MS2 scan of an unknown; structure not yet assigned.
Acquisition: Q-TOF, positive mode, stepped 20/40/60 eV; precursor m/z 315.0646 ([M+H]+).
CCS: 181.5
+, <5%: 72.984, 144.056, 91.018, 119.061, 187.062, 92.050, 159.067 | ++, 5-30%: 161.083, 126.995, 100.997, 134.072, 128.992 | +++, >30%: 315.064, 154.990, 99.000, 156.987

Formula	C15H11ClN4O2
Rdbe	12
Smiles	n1c[nH]c(-c2cccc(NC(=O)c3ccc(O)c(Cl)c3)c2)n1
Name	3-chloro-4-hydroxy-N-[3-(4H-1,2,4-triazol-3-yl)phenyl]benzamide
